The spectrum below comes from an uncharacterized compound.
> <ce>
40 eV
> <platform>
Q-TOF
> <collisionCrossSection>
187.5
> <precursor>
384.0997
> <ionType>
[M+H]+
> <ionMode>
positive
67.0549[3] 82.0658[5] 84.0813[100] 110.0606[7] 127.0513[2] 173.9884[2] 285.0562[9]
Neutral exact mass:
383.0916
Ion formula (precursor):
C16H20Cl2N5O2+
Propose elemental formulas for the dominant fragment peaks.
285.0562 C13H15Cl2N2O+; 110.0606 C6H8NO+; 84.0813 C5H10N+
Label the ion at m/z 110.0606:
C6H8NO+
Interpret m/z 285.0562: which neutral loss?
C3H5N3O
Which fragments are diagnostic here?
84.0813 = tetrahydropyridinium (piperidine type)
Molecular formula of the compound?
C16H19Cl2N5O2
What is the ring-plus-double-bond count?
9
List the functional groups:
alcohol, urea, benzene ring, piperidine, aryl chloride
Report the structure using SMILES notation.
Cc1cc(Cl)c(NC(=O)N2CCCC(n3cc(CO)nn3)C2)cc1Cl
